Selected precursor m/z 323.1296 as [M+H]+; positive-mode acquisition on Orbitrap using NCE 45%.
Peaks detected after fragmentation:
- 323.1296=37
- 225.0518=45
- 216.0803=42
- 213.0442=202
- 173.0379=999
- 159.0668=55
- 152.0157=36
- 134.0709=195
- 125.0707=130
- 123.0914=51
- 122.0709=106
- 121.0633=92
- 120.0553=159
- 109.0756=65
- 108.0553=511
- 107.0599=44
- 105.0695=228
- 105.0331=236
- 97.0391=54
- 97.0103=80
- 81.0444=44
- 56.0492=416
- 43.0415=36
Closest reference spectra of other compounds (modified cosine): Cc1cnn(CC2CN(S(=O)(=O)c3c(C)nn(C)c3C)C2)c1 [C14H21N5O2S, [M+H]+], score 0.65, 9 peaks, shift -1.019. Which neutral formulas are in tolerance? C18H23FS2 (-0.6 ppm), C8H13F3N10O (-0.8 ppm), C15H21F3O2S (+2.8 ppm), C13H18N6O2S (+3.5 ppm); 26 CHNOPSFCl formulas within 5 ppm. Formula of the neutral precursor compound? C13H18N6O2S. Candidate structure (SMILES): Cc1nn(C)c(C)c1S(=O)(=O)NC1CN(c2cnccn2)C1. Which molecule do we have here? 1,3,5-trimethyl-N-[1-(pyrazin-2-yl)azetidin-3-yl]-1H-pyrazole-4-sulfonamide.
